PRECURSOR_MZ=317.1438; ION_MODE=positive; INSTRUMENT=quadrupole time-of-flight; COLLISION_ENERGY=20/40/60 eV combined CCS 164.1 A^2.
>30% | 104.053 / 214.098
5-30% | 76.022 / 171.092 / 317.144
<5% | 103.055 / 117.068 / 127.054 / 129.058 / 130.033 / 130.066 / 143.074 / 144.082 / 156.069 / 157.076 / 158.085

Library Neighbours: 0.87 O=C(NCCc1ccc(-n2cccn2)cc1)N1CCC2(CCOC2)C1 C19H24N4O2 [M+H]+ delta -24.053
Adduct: [M+H]+
Neutral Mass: 316.1358
Formula: C16H20N4OS
Fragments: 214.098 C12H12N3O+; 171.092 C11H11N2+; 104.053 C4H10NS+
Smiles: O=C(NCCc1ccc(-n2cccn2)cc1)N1CCSCC1
